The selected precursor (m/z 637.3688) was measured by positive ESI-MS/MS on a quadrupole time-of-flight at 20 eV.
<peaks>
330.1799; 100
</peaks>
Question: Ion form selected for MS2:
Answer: [2M+Na]+
Question: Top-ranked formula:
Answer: C16H25N3O3
